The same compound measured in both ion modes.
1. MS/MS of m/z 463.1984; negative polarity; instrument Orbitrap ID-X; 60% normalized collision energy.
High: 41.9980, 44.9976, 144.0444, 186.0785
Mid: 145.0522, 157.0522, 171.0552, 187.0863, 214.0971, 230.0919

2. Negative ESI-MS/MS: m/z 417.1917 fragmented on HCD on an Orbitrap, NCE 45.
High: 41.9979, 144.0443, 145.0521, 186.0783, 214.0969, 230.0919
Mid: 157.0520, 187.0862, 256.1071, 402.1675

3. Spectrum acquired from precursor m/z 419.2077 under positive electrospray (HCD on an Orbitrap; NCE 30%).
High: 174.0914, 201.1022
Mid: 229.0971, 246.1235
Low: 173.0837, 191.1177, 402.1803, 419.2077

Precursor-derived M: 418.2002 from 463.1984 as [M+HCOO]-; 418.1990 from 417.1917 as [M-H]-; 418.2004 from 419.2077 as [M+H]+.
{"formula": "C24H26N4O3", "fragments": "from the [M+H]+ precursor, 246.1235 C13H16N3O2+, 229.0971 C13H13N2O2+, 201.1022 C12H13N2O+, 174.0914 C11H12NO+", "smiles": "COc1ccc(-c2n[nH]c(C)c2CC(=O)NCCc2c[nH]c3ccc(OC)cc23)cc1"}
